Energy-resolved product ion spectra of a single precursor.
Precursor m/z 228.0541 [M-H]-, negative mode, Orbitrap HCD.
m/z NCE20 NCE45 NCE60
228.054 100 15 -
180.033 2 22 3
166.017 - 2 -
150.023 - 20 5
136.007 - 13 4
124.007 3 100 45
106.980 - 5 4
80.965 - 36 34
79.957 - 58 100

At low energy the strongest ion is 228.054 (C6H14NO6S-), but at high energy 79.957 (O3S-) outgrows it.
formula	C6H15NO6S
class	Organosulfonic acids and derivatives
smiles	O=S(=O)(O)CCNC(CO)(CO)CO
name	TES
